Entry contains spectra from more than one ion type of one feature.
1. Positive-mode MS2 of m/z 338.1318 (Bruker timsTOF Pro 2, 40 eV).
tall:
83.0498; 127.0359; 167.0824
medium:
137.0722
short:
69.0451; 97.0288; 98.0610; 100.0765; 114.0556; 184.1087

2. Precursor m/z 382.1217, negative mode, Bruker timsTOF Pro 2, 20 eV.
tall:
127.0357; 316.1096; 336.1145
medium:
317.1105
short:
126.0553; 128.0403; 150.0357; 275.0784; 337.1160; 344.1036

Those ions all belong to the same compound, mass 337.1245 from 338.1318 as [M+H]+; 337.1235 from 382.1217 as [M+HCOO]-.
Q: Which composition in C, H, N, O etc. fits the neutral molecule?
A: C16H17F2N3O3
Q: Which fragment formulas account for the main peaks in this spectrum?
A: from the [M+H]+ precursor, 127.0359 C7H5F2+; 114.0556 C5H8NO2+; 97.0288 C5H5O2+; 83.0498 C5H7O+; 69.0451 C3H5N2+
Q: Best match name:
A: 2-(2,3-difluorophenyl)-N-{[(2S,3S)-2-(3-methyl-1,2,4-oxadiazol-5-yl)oxolan-3-yl]methyl}acetamide
Q: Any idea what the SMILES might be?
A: Cc1noc(C2OCCC2CNC(=O)Cc2cccc(F)c2F)n1
